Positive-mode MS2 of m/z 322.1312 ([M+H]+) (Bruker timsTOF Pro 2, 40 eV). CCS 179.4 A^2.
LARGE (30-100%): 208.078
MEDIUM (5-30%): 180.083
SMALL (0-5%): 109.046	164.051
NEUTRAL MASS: 321.1237
FORMULA: C14H16FN5O3
RDBE: 9
SMILES: c1(C(=O)NCc2n[nH]c(=O)[nH]2)ccc(N2CCOCC2)c(F)c1
